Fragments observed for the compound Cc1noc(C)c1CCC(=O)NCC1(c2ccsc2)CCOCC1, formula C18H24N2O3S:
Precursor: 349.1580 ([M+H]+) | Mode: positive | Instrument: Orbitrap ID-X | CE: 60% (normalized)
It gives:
43.018 5.8 "C2H3O+"; 55.054 5.8 "C4H7+"; 67.054 7.2 "C5H7+"; 68.049 63.1 "C4H6N+"; 82.065 7.6 "C5H8N+"; 83.049 66.1 "C5H7O+"; 97.010 40.4 "C5H5S+"; 97.065 8.2 "C6H9O+"; 110.060 100.0 "C6H8NO+"; 111.026 6.5 "C6H7S+"; 129.070 8.2; 135.026 42.6 "C8H7S+"; 137.042 23.1 "C8H9S+"; 148.034 5.6 "C9H8S+"; 152.070 36.9 "C8H10NO2+"; 163.058 17.0 "C10H11S+"
